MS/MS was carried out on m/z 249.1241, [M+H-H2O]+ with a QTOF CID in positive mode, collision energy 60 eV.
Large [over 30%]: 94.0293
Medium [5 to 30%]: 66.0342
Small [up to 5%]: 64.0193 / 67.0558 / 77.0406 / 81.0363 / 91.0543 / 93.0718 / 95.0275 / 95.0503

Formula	C13H18N2O4
Smiles	O=C(NCC(C(=O)O)C1CCOCC1)c1ccc[nH]1
